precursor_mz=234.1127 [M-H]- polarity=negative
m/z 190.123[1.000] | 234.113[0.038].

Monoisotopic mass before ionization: 235.1208
State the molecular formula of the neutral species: C13H17NO3
Assigned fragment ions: 190.123 C12H16NO-
Structure, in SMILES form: CC(C)(C)CNC(=O)c1ccc(C(=O)O)cc1
Instrument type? Orbitrap ID-X
Collision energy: 30% (normalized)
